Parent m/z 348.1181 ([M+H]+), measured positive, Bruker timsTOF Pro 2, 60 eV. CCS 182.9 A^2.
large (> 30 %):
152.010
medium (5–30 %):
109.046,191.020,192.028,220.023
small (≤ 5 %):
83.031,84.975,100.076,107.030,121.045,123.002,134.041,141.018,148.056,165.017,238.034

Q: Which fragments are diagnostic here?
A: 109.046 = fluorobenzyl
Q: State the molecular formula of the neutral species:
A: C17H18FN3O2S
Q: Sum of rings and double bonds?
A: 10
Q: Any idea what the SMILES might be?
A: CCNC(=O)C1CN(C(=O)c2csc(Cc3cccc(F)c3)n2)C1
